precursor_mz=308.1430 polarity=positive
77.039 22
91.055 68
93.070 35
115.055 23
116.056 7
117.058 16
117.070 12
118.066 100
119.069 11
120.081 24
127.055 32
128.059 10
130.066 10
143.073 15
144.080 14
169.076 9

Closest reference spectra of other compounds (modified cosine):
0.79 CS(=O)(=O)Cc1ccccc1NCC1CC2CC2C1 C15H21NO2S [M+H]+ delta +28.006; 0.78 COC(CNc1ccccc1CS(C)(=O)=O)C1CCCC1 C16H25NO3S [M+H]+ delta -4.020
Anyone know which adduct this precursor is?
[M+H]+
Calculate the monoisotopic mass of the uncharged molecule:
307.1354
What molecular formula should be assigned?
C15H21N3O2S
What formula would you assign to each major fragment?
118.066 C8H8N+; 93.070 C7H9+; 91.055 C7H7+
Do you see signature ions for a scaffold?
91.055 = benzyl/tropylium, 77.039 = phenyl
Structure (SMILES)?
CCCCS(=O)(=O)NCc1ccccc1Cn1cccn1
Which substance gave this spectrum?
N-({2-[(1H-pyrazol-1-yl)methyl]phenyl}methyl)butane-1-sulfonamide
Instrument:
Bruker timsTOF Pro 2
Energy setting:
60 eV
Collision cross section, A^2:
168.4
